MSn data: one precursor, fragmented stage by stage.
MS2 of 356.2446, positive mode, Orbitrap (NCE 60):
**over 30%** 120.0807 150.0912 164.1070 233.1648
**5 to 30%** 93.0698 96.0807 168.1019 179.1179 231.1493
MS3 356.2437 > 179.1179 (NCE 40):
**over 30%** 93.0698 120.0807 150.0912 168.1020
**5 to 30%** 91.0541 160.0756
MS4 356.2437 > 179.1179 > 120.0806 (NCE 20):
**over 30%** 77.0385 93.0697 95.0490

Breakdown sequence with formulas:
C20H30N5O+ -(C10H15N3)-> C10H15N2O+ -(C2H5NO)-> C8H10N+
adduct: [M+H]+
formula: C20H29N5O
smiles: COc1c(C)cnc(CN2CCCC(N(C)c3ncc(C)cn3)C2)c1C
